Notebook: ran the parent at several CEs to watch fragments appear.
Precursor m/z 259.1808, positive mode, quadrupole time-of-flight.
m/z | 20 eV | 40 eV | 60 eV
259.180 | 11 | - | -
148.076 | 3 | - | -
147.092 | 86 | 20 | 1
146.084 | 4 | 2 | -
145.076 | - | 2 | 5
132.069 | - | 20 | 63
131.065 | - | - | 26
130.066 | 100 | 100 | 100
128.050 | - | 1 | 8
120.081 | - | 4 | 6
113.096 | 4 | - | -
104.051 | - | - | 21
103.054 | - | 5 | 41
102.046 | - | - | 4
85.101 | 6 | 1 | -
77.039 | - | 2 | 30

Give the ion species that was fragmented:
[M+H]+
Assign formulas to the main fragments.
147.092 C9H11N2+, 132.069 C8H8N2+, 130.066 C9H8N+, 77.039 C6H5+
Molecular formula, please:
C16H22N2O
Propose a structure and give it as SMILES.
CCC(CC)CC(=O)Nc1c(C)[nH]c2ccccc12
